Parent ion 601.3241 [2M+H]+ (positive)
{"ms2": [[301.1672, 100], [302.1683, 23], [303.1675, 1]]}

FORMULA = C16H20N4O2
RDBE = 9
INSTRUMENT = Bruker timsTOF Pro 2
COLLISION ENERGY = 20 eV
CCS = 236.0
